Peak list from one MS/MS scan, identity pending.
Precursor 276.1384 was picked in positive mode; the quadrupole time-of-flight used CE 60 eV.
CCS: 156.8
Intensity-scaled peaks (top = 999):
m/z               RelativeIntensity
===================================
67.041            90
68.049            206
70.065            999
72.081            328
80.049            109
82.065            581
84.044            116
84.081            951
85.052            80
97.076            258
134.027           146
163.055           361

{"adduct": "[M+H]+", "neutral_mass": "275.1304", "precursor_ion": "C11H22N3O3S+", "fragments": "163.055 C5H11N2O2S+, 84.081 C5H10N+, 82.065 C5H8N+, 72.081 C4H10N+, 70.065 C4H8N+", "diagnostic_ions": "84.081 = tetrahydropyridinium (piperidine type); 70.065 = pyrrolinium (proline/pyrrolidine immonium)", "formula": "C11H21N3O3S", "rdbe": "3", "groups": "amide, sulfonamide, piperidine, pyrrolidine", "smiles": "CC(=O)NC1CCCN(S(=O)(=O)N2CCCC2)C1"}
